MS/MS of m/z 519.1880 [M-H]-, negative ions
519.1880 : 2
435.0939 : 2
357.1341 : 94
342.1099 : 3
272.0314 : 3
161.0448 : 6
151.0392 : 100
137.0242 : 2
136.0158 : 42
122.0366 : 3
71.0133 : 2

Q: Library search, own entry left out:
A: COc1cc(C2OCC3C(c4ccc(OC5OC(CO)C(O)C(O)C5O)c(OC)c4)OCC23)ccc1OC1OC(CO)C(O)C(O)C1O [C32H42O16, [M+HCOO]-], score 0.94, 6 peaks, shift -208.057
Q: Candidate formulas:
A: C21H36Cl2F6O3 (+1.4 ppm), C26H32O11 (+1.6 ppm), C20H28N10O5S (-2.3 ppm), C36H28N2S (-3.9 ppm); 211 CHNOPSFCl formulas within 5 ppm
Q: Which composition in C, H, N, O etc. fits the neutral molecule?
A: C26H32O11
Q: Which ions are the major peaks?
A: 357.1341 C20H21O6-, 342.1099 C19H18O6-, 161.0448 C6H9O5-, 151.0392 C8H7O3-, 136.0158 C7H4O3-
Q: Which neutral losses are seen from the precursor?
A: C6H10O5 (an anhydrohexose) to 357.1341
Q: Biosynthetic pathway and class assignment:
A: Shikimates and Phenylpropanoids > Lignans > Furofuranoid lignans
Q: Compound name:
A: Epipinoresinol-4'-O-|A-D-glucoside
Q: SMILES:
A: COc1cc(C2OCC3C(c4ccc(OC5OC(CO)C(O)C(O)C5O)c(OC)c4)OCC23)ccc1O
Q: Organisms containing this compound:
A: Cistanche tubulosa, Cistanche phelypaea, Balanophora japonica, among others
Q: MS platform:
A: Orbitrap ID-X
Q: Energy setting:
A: NCE 15/20/60 merged
